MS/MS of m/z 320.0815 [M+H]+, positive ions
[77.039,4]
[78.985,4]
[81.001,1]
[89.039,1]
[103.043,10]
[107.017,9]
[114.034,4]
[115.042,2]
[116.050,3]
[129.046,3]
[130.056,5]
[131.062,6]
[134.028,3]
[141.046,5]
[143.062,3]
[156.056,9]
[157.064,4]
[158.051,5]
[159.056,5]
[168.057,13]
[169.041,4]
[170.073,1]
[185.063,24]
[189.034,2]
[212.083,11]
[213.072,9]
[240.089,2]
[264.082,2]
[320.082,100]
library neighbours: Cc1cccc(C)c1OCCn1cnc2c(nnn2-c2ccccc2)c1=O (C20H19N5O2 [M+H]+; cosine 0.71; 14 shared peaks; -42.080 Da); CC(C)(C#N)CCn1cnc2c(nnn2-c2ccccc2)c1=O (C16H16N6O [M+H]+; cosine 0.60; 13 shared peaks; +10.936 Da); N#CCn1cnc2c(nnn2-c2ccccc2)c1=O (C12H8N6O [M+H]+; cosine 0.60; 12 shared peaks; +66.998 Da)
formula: C13H13N5O3S
fragments: 107.017 C3H7O2S+, 78.985 CH3O2S+, 77.039 C6H5+
diagnostic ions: 77.039 = phenyl
smiles: S(C)(=O)(=O)CCn1cnc2c(nnn2-c2ccccc2)c1=O
instrument: Bruker timsTOF Pro 2
collision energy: stepped 20/40/60 eV
ccs: 169.0
